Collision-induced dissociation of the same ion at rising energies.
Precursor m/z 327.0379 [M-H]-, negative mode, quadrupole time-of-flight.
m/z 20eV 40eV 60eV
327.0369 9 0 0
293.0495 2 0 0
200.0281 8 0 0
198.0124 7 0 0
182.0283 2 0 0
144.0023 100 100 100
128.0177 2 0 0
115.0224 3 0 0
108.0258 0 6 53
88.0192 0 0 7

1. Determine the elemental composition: C14H14ClFN2O2S
2. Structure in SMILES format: Cc1cc(CSC(C)C(=O)Nc2ccc(F)cc2Cl)on1
